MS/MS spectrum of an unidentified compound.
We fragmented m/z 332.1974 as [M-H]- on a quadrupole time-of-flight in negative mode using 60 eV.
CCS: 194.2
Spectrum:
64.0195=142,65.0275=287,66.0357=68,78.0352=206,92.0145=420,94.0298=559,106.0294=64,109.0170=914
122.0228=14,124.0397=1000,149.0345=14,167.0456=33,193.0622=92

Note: [M-H]- assumed; M = 332.1974 + 1.0073 = 333.2047 Da.
Candidate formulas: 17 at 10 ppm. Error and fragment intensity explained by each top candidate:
C12H28N7O2P +1.4 ppm, 98%
C18H27N3O3 -1.7 ppm, 100%
C11H24FN9O2 +2.9 ppm, 97%
C11H27N9OS -3.8 ppm, 100%
C14H23N9O +6.4 ppm, 97%
Coverage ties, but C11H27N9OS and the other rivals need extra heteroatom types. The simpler C18H27N3O3 is right (-1.7 ppm; RDBE 7).
Fragments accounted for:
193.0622 C9H9N2O3-, loss of C9H17N
124.0397 C6H6NO2-, loss of C12H20N2O
109.0170 C5H3NO2-, loss of C13H23N2O
94.0298 C5H4NO-, loss of C13H22N2O2
92.0145 C5H2NO-, loss of C13H24N2O2
78.0352 C5H4N-, loss of C13H22N2O3
66.0357 C4H4N-, loss of C14H22N2O3
65.0275 C4H3N-, loss of C14H23N2O3
64.0195 C4H2N-, loss of C14H24N2O3
Annotation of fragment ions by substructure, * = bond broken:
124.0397 *c1ccc(C(=O)OC)[nH]1
109.0170 *OC(=O)c1ccc(*)[nH]1
66.0357 *c1ccc(*)[nH]1
65.0275 *c1ccc(*)[nH]1
Formula C18H27N3O3 - structure C1CC(NC(=O)c2ccc(C(=O)OC)[nH]2)CCN1C1CCCCC1.
